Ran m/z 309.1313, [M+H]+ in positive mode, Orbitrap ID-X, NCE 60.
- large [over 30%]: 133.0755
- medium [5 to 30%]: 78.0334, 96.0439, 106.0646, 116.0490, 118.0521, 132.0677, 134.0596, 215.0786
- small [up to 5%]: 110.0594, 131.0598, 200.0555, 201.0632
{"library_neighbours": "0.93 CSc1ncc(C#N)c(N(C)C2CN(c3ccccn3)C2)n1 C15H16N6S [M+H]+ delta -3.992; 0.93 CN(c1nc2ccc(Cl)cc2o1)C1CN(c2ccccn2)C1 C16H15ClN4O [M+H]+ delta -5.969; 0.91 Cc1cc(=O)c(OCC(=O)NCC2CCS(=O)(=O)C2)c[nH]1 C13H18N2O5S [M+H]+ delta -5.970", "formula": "C15H15F3N4", "fragments": "215.0786 C10H10F3N2+; 133.0755 C8H9N2+; 132.0677 C8H8N2+; 116.0490 C8H6N+; 106.0646 C7H8N+", "smiles": "CN(c1ccc(C(F)(F)F)cn1)C1CN(c2ccccn2)C1"}
